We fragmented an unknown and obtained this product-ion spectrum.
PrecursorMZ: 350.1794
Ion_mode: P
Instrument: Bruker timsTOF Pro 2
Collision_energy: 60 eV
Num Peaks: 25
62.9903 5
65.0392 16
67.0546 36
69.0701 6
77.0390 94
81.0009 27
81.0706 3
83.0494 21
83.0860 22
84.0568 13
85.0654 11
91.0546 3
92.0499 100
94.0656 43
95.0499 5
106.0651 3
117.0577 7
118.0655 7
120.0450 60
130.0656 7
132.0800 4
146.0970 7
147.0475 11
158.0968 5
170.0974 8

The [M+H]+ assignment implies a neutral mass of 350.1794 - 1.0073 = 349.1721 Da.
Of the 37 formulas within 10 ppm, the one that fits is C19H27NO3S (+2.7 ppm, RDBE 7).
What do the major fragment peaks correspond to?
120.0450 C7H6NO+, loss of C12H22O2S
94.0656 C6H8N+, loss of C13H20O3S
92.0499 C6H6N+, loss of C13H22O3S
83.0860 C6H11+, loss of C13H17NO3S
83.0494 C5H7O+, loss of C14H21NO2S
81.0009 CH5O2S+, loss of C18H23NO
77.0390 C6H5+, loss of C13H23NO3S; phenyl
67.0546 C5H7+, loss of C14H21NO3S
65.0392 C5H5+, loss of C14H23NO3S
Annotation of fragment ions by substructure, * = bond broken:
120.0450 *C(=O)N(*)c1ccccc1
92.0499 *N(*)c1ccccc1
83.0860 *C1CCCCC1
83.0494 *C(=O)CC1(*)CC1
The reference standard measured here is N-cyclohexyl-2-[1-(methanesulfonylmethyl)cyclopropyl]-N-phenylacetamide, C19H27NO3S, CS(=O)(=O)CC1(CC(=O)N(c2ccccc2)C2CCCCC2)CC1.
